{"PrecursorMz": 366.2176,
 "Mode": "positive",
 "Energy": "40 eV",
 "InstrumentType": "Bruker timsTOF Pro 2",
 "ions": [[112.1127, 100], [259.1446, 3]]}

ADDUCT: [M+H]+
CANDIDATE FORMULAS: C22H27N3O2 (0.0 ppm), C20H32NO3P (-4.5 ppm), C14H32ClN7S (-6.9 ppm); 33 CHNOPSFCl formulas within 10 ppm
FORMULA: C22H27N3O2
FRAGMENTS: 259.1446 C15H19N2O2+; 112.1127 C7H14N+
SMILES: CC1CCCCN1CC(=O)Nc1ccccc1C(=O)NCc1ccccc1
